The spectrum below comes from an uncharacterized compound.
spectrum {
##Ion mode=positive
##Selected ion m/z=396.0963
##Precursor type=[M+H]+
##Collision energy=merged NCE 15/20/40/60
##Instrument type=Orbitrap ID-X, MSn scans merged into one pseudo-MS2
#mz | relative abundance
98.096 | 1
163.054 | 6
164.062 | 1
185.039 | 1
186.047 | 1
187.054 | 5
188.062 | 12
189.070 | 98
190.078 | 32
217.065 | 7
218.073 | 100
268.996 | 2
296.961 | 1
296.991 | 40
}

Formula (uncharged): C22H22BrNO
2D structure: O=C1C(=Cc2ccccc2)C(NC2CCCCC2)c2cc(Br)ccc21
